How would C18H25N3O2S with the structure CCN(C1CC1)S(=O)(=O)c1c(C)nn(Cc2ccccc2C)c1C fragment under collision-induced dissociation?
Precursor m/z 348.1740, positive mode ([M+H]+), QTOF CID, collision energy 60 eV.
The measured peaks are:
mid at m/z 103.0547 / 77.0389 / 79.0544.
high at m/z 105.0700.
Collision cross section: 180.4
